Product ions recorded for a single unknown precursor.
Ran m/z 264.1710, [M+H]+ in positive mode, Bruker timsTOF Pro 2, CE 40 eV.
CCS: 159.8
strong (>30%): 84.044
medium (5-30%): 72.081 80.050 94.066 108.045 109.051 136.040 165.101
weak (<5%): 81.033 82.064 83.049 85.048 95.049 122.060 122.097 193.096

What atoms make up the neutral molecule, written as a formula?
C14H21N3O2
In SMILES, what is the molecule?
O=C(NCC(c1ccco1)N1CCCC1)N1CCC1
Putative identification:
N-[2-(furan-2-yl)-2-(pyrrolidin-1-yl)ethyl]azetidine-1-carboxamide
